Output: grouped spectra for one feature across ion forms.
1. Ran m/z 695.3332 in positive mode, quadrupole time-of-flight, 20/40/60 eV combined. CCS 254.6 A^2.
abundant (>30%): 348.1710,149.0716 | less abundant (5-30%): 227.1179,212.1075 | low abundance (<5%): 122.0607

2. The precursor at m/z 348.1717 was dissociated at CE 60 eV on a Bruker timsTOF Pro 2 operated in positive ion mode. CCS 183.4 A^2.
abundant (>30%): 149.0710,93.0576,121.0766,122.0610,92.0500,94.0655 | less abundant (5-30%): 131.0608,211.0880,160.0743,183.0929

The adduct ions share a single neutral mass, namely 347.1630 from 695.3332 as [2M+H]+, 347.1644 from 348.1717 as [M+H]+.
{"formula": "C21H21N3O2", "fragments": "from the [M+H]+ precursor, 149.0710 C8H9N2O+; 122.0610 C7H8NO+; 121.0766 C7H9N2+; 93.0576 C6H7N+; 92.0500 C6H6N+", "smiles": "COc1ccc2[nH]cc(C3=CCN(C(=O)c4ccc(C)nc4)CC3)c2c1"}
